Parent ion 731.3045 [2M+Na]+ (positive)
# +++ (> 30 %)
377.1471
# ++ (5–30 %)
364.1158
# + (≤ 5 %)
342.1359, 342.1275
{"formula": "C20H22N2O4", "fragments": "377.1471 C20H22N2NaO4+", "instrument": "Bruker timsTOF Pro 2", "collision_energy": "20 eV", "ccs": "259.9"}
